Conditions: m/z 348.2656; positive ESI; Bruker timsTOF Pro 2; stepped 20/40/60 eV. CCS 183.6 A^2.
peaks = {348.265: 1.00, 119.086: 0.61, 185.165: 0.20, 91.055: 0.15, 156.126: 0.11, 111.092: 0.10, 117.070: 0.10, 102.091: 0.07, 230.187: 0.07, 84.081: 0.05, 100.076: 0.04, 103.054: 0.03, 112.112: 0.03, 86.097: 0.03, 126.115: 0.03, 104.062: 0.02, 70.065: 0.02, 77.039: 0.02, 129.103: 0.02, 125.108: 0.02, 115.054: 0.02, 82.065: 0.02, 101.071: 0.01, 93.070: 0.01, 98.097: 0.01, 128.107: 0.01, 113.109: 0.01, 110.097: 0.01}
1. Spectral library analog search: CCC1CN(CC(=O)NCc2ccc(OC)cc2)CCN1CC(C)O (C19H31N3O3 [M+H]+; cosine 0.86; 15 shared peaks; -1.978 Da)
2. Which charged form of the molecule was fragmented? [M+H]+
3. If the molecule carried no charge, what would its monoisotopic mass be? 347.2573
4. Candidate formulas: C20H33N3O2 (+3.0 ppm), C15H34ClN7 (+5.5 ppm), C13H30FN9O (+7.5 ppm), C25H33N (-8.6 ppm); 10 CHNOPSFCl formulas within 10 ppm
5. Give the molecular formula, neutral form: C20H33N3O2
6. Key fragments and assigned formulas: 185.165 C10H21N2O+, 156.126 C8H16N2O+, 119.086 C9H11+, 111.092 C6H11N2+, 91.055 C7H7+
7. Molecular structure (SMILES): CCC1CN(CC(=O)NC(C)c2ccccc2C)CCN1CC(C)O
